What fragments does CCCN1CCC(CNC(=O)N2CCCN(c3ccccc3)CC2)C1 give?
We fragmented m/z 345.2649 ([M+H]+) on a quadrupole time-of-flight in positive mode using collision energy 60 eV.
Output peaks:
- ABUNDANT, >30%: 169.134 [C9H17N2O+]	82.065 [C5H8N+]	124.113 [C8H14N+]	127.087 [C6H11N2O+]	84.081 [C5H10N+]
- LESS ABUNDANT, 5-30%: 126.128 [C8H16N+]	106.065 [C7H8N+]	120.081 [C8H10N+]	98.097 [C6H12N+]	175.087 [C10H11N2O+]
- LOW ABUNDANCE, <5%: 134.097 [C9H12N+]	72.081 [C4H10N+]	118.065 [C8H8N+]	132.081 [C9H10N+]	125.072 [C6H9N2O+]	149.109 [C9H13N2+]
